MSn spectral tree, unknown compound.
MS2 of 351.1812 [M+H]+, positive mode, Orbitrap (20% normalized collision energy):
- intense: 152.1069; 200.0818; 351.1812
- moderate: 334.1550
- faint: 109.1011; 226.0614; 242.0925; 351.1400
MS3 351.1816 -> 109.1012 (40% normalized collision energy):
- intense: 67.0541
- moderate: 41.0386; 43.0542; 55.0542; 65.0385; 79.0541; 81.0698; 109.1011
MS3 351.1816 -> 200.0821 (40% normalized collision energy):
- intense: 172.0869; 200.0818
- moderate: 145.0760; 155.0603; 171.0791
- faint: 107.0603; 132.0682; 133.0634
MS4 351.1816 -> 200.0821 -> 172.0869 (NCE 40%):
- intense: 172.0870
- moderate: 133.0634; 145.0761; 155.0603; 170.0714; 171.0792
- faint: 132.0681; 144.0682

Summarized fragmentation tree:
C20H23N4O2+ -(C12H10N4O2)-> C8H13+
C20H23N4O2+ -(C9H13NO)-> C11H10N3O+ -(CO)-> C10H10N3+
So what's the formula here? C20H22N4O2. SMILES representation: O=C(CC1CC2CCC(C1)N2)Nc1ccc2nc(-c3ccco3)[nH]c2c1.
